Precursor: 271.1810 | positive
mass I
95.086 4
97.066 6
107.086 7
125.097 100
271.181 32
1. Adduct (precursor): [M+H]+
2. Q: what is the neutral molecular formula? C17H22N2O
3. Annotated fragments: 125.097 C8H13O+; 107.086 C8H11+; 97.066 C6H9O+; 95.086 C7H11+
4. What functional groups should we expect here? tertiary amine, nitrile, benzene ring
5. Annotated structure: CN(Cc1ccc(C#N)cc1)C1C2CCOC2C1(C)C
6. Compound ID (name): 4-[({7,7-dimethyl-2-oxabicyclo[3.2.0]heptan-6-yl}(methyl)amino)methyl]benzonitrile
7. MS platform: Bruker timsTOF Pro 2
8. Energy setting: 20 eV
9. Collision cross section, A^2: 168.8
